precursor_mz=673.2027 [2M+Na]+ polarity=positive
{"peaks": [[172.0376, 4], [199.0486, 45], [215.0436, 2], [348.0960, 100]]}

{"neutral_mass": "325.1063", "formula": "C17H15N3O4", "fragments": "348.0960 C17H15N3NaO4+; 199.0486 C9H8N2NaO2+; 172.0376 C8H7NNaO2+", "smiles": "COc1ccc(-c2nonc2NC(=O)c2cccc(OC)c2)cc1", "instrument": "Bruker timsTOF Pro 2", "collision_energy": "40 eV", "ccs": "275.4"}
